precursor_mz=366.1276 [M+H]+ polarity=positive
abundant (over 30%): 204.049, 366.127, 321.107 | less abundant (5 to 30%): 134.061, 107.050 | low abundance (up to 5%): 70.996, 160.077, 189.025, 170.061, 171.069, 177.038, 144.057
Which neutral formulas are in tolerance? C16H22ClF2NO4 (-0.6 ppm), C20H19N3O2S (+1.4 ppm), C15H20ClN7S (+3.8 ppm); 106 CHNOPSFCl formulas within 10 ppm
Best-fit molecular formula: C20H19N3O2S
What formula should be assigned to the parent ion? C20H20N3O2S+
Product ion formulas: 321.107 C19H17N2OS+; 204.049 C11H10NOS+; 107.050 C7H7O+
RDBE: 13
Top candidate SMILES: COc1ccccc1-c1nc(CN2c3ccccc3CC2C(N)=O)cs1
Instrument: Bruker timsTOF Pro 2
Which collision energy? stepped 20/40/60 eV
Collision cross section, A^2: 183.8
